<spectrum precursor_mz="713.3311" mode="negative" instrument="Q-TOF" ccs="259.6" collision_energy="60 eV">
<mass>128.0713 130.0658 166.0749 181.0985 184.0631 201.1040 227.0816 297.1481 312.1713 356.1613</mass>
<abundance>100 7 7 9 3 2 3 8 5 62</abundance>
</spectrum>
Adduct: [2M-H]-
Formula: C19H23N3O4
Groups: carboxylic acid, amide, benzene ring, indole, piperidine
Smiles: CN(CC(=O)N1CCC(C(=O)O)CC1)C(=O)c1cc2ccccc2n1C
Name: 1-{2-[N-methyl-1-(1-methyl-1H-indol-2-yl)formamido]acetyl}piperidine-4-carboxylic acid
